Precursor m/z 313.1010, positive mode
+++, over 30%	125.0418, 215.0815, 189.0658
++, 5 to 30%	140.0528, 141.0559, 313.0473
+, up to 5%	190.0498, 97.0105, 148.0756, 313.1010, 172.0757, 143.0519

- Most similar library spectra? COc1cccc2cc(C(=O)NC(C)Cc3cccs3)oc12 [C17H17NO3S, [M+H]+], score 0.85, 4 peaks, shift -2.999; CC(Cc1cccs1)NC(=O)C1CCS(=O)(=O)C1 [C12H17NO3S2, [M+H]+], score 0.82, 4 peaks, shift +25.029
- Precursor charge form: [M+H]+
- Formula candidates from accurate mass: C9H18ClFN6OS (+0.6 ppm), C17H16N2O2S (+1.5 ppm), C8H17ClN6O5 (-3.8 ppm), C15H21O3PS (-3.8 ppm); 28 CHNOPSFCl formulas within 5 ppm
- Which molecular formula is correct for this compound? C17H16N2O2S
- Note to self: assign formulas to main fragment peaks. 215.0815 C12H11N2O2+; 189.0658 C10H9N2O2+; 125.0418 C7H9S+
- What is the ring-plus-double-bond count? 11
- Functional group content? amide, benzene ring, thiophene
- What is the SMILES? CC(Cc1cccs1)NC(=O)c1cc(-c2ccccc2)on1
- Which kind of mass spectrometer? Orbitrap ID-X
- Which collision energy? NCE 15%
